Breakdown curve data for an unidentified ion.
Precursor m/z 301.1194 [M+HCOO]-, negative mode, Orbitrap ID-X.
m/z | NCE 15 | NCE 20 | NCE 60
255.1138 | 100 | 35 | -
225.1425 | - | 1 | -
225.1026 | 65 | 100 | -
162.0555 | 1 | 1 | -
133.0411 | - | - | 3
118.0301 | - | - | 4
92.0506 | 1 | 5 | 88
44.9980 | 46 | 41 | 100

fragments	255.1138 C15H15N2O2-, 225.1026 C14H13N2O-, 92.0506 C6H6N-
formula	C15H16N2O2
smiles	O=C(Cc1cccnc1)NC(CO)c1ccccc1
